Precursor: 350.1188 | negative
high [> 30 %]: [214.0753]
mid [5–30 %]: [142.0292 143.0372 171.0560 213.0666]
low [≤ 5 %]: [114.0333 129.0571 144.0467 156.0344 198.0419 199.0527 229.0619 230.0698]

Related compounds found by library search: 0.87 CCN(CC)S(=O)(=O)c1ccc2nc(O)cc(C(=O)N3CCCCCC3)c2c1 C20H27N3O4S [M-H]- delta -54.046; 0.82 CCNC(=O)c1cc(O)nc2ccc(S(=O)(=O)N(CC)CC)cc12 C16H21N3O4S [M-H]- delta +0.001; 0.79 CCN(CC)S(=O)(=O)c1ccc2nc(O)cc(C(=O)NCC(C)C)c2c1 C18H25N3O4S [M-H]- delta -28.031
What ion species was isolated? [M-H]-
Possible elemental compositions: C17H17N7S (-1.5 ppm), C16H21N3O4S (+2.3 ppm), C16H24ClF2NOS (+7.3 ppm), C15H24F2NO2PS (+7.8 ppm), C12H23FN5O2PS (-9.5 ppm); 77 CHNOPSFCl formulas within 10 ppm
Empirical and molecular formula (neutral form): C16H21N3O4S
SMILES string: CCN(CC)S(=O)(=O)c1ccc2nc(O)cc(C(=O)N(C)C)c2c1
MS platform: Bruker timsTOF Pro 2
Energy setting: 60 eV
Collision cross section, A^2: 183.7
